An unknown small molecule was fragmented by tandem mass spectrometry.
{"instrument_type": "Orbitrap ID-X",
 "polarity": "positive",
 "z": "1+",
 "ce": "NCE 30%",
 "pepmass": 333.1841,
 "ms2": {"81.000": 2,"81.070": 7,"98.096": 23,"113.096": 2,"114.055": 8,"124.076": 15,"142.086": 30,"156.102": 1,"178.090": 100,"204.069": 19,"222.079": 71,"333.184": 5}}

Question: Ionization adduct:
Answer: [M+H]+
Question: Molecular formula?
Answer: C15H28N2O4S
Question: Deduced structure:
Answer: CS(=O)(=O)C1CCCN(C(=O)NCCC2CCOCC2)CC1
